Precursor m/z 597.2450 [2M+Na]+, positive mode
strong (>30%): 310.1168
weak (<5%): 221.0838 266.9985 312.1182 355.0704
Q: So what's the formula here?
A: C15H17N3O3
Q: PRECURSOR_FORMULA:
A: C30H34N6NaO6+
Q: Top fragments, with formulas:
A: 310.1168 C15H17N3NaO3+
Q: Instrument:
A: Bruker timsTOF Pro 2
Q: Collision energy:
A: 20/40/60 eV combined
Q: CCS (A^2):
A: 228.3
